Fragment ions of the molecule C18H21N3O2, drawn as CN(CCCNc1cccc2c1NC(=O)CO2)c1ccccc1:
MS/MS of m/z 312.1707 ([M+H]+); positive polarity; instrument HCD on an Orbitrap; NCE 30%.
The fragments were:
108.0807 55 C7H10N+
120.0807 999 C8H10N+
148.1120 611 C10H14N+
149.0709 47 C8H9N2O+
177.0659 907 C9H9N2O2+
177.1024 24 C10H13N2O+
205.0972 377 C11H13N2O2+
312.1709 23 C18H22N3O2+
